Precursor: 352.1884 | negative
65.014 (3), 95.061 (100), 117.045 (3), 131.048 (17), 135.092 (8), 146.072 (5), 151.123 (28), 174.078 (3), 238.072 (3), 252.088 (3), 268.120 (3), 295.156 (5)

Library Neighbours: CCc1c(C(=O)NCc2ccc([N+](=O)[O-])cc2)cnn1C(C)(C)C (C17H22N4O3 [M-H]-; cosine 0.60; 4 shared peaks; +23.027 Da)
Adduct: [M-H]-
Neutral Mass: 353.1964
Formula: C18H23N7O
Fragments: 174.078 C8H8N5-, 151.123 C9H15N2-, 146.072 C8H8N3-, 135.092 C8H11N2-, 95.061 C5H7N2-
Rdbe: 11
Groups: amide; benzene ring; pyrazole
Smiles: CCc1c(C(=O)Nc2cccc(-c3nnnn3C)c2)cnn1C(C)(C)C
Name: 1-tert-butyl-5-ethyl-N-[3-(1-methyl-1H-1,2,3,4-tetrazol-5-yl)phenyl]-1H-pyrazole-4-carboxamide
Instrument: Orbitrap ID-X
Collision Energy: 45% (normalized)
